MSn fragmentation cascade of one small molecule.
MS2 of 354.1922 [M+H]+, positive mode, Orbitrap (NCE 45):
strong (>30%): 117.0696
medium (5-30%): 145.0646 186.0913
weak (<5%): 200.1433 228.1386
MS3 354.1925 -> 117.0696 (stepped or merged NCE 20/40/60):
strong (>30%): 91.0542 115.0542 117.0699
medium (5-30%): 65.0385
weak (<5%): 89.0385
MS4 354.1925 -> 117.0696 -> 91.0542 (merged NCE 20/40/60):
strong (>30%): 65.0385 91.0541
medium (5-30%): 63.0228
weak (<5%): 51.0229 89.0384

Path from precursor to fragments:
C19H24N5O2+ -(C10H15N5O2)-> C9H9+ -(C2H2)-> C7H7+
formula: C19H23N5O2
smiles: NC(=O)c1ncn(C2CCN(C(=O)C3(c4ccccc4)CC3)CC2)c1N
